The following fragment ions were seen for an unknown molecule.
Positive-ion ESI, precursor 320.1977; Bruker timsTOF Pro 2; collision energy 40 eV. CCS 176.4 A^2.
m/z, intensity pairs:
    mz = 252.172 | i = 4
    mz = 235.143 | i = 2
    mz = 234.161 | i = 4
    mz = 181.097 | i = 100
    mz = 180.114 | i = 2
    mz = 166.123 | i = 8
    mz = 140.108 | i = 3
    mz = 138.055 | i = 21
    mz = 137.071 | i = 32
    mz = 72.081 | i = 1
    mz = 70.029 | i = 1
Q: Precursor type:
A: [M+H]+
Q: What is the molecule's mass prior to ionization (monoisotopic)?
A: 319.1896
Q: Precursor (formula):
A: C17H26N3O3+
Q: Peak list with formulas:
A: 181.097 C9H13N2O2+, 138.055 C7H8NO2+, 137.071 C7H9N2O+
Q: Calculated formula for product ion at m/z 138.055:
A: C7H8NO2+
Q: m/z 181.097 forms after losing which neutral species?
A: C8H13NO
Q: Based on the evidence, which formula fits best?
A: C17H25N3O3
Q: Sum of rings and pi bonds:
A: 7
Q: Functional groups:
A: amide, piperazine
Q: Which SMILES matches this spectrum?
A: CC(C)c1cc(C(=O)N2CCN(C(=O)C3CC3)CC2(C)C)no1
